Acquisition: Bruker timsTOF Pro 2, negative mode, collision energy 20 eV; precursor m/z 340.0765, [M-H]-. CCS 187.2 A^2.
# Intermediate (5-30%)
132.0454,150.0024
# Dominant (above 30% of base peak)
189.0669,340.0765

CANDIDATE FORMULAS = C17H15N3O3S (+1.1 ppm), C12H16ClN7OS (+3.6 ppm), C22H12FNO2 (-4.2 ppm), C10H19ClF3NO6 (-4.5 ppm), C17H15F4NS (-6.9 ppm); 84 CHNOPSFCl formulas within 10 ppm
FORMULA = C17H15N3O3S
FRAGMENTS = 189.0669 C10H9N2O2-, 150.0024 C7H4NOS-, 132.0454 C8H6NO-
GROUPS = amide; benzene ring; furan; thiazole
NAME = 2-(furan-3-yl)-N-[2-methyl-5-(methylcarbamoyl)phenyl]-1,3-thiazole-4-carboxamide
SMILES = CNC(=O)c1ccc(C)c(NC(=O)c2csc(-c3ccoc3)n2)c1
